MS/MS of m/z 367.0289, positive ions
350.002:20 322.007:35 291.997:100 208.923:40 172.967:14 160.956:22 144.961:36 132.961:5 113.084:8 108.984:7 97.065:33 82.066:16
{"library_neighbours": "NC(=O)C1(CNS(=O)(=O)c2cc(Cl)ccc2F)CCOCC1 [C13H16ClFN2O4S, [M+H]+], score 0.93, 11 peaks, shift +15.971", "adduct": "[M+H]+", "neutral_mass": "366.0208", "formula": "C13H16Cl2N2O4S", "neutral_losses": "H3N (ammonia) to 350.002, CH3NO (formamide (or NH3 + CO)) to 322.007", "smiles": "Clc1ccc(S(=O)(=O)NCC2(C(N)=O)CCOCC2)c(Cl)c1", "instrument": "Bruker timsTOF Pro 2", "collision_energy": "stepped 20/40/60 eV", "ccs": "178.4"}
